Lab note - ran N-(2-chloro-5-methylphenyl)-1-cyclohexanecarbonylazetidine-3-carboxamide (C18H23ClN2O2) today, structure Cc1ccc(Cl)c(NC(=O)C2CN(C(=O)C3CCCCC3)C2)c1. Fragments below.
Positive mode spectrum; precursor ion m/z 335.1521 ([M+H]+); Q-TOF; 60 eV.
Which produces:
s, above 30% of base peak: 83.087 [C6H11+] / 107.074 [C7H9N+] / 142.043 [C7H9ClN+] / 154.043 [C8H9ClN+] / 178.042 [C10H9ClN+] / 196.053 [C10H11ClNO+]. m, 5-30%: 91.055 [C7H7+] / 113.016 [C6H6Cl+] / 125.016 [C7H6Cl+] / 140.027 [C7H7ClN+] / 142.066 [C10H8N+] / 160.076 [C10H10NO+].
